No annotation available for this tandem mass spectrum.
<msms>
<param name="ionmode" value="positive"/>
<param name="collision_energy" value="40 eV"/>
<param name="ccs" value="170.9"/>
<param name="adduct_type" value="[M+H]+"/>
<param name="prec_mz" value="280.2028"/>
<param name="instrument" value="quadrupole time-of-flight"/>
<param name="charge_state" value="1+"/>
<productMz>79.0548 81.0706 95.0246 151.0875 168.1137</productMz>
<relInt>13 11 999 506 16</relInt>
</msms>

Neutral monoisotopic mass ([M+H]+): 280.2028 - 1.0073 = 279.1955 Da
9 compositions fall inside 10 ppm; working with C15H25N3O2 (+3.0 ppm; RDBE 5).
Annotated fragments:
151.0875 C8H11N2O+, loss of C7H15NO
95.0246 C4H3N2O+, loss of C11H23NO
Identity: N-[1-(1-methoxycyclobutyl)ethyl]-1-(2-methylpropyl)-1H-pyrazole-4-carboxamide, C15H25N3O2, structure COC1(C(C)NC(=O)c2cnn(CC(C)C)c2)CCC1.
